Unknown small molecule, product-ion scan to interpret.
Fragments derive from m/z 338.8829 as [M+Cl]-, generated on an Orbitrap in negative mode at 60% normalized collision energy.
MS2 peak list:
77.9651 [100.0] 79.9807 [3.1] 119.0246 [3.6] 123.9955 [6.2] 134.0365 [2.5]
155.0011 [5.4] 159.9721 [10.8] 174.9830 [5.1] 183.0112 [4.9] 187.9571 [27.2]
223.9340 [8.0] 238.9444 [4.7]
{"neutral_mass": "303.9146", "precursor_ion": "C6H6Cl3N2O4S2-", "formula": "C6H6Cl2N2O4S2", "groups": "sulfonamide; benzene ring; aryl chloride", "smiles": "NS(=O)(=O)c1cc(Cl)c(Cl)c(S(N)(=O)=O)c1", "name": "dichlorphenamide"}
